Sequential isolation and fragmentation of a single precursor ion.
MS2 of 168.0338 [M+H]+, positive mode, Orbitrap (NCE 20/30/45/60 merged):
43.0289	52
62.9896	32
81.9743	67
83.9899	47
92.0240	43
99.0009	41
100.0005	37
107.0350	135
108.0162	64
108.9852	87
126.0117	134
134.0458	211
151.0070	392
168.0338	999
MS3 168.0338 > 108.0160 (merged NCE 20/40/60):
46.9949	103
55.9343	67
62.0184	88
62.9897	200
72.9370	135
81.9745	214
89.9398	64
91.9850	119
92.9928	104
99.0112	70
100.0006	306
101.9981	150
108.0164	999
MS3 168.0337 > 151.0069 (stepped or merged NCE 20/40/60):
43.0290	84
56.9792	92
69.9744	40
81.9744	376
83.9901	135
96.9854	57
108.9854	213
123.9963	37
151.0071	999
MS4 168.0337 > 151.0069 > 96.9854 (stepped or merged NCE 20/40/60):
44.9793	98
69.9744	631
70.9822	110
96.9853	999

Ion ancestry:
C5H6N5S+ -(H3N)-> C5H3N4S+ -(C2H2N2)-> C3HN2S+
1. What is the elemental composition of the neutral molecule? C5H5N5S
2. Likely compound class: Purines and purine derivatives
3. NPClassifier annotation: Alkaloids / Pseudoalkaloids
4. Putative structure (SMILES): c12nc[nH]c1c(S)nc(N)n2
5. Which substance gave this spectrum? 6-Thioguanine
